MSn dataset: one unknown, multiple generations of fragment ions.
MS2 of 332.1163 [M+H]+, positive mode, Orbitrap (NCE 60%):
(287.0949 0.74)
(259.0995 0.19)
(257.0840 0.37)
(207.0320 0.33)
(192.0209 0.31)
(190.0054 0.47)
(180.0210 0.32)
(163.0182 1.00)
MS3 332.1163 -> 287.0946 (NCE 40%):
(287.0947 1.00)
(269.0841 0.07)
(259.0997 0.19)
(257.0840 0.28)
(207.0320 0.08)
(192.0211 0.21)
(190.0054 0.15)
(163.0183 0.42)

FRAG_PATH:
C17H19ClN3O2+ -(CH3NO)-> C16H16ClN2O+
Empirical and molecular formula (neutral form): C17H18ClN3O2. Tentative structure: NC(=O)C1(NC(=O)c2ccc(Cl)c3ncccc23)CCCCC1.
